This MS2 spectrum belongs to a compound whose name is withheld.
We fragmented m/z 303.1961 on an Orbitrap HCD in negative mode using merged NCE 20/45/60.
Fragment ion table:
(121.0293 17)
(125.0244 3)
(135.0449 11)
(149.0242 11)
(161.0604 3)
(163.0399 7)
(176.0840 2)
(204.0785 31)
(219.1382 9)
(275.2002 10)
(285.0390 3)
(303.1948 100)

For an [M-H]- ion, the uncharged species has mass 303.1961 + 1.0073 = 304.2034 Da.
Entry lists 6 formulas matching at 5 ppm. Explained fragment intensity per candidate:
C17H30F2S -0.8 ppm, 49%
C14H29ClN4O +1.3 ppm, 78%
C19H28O3 -1.5 ppm, 97%
Fragment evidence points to C19H28O3; deviation -1.5 ppm, 6 rings plus double bonds.
Annotated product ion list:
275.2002 C18H27O2-, loss of carbon monoxide (CO)
219.1382 C14H19O2-, loss of C5H8O
204.0785 C12H12O3-, loss of C7H15
163.0399 C9H7O3-, loss of C10H20
149.0242 C8H5O3-, loss of C11H22
135.0449 C8H7O2-, loss of C11H20O
121.0293 C7H5O2-, loss of C12H22O
Pieces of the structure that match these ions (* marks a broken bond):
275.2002 *c1c(O)c(CC=C(C)C)cc(O)c1CCCCCCC
204.0785 *c1c(O)cc(CC=C(C)C)c(O)c1C=O
This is Flavoglaucin (C19H28O3): CCCCCCCc1c(O)cc(CC=C(C)C)c(O)c1C=O
Biosynthetic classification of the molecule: Polyketides / Aromatic polyketides
